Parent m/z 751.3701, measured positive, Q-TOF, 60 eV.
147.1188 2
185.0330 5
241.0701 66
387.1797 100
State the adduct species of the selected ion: [2M+Na]+
Deduce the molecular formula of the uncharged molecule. C21H24N4O2
Suggested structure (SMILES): CCCc1ccc(C(C)N(CC(N)=O)C(=O)c2ccc3cc[nH]c3n2)cc1
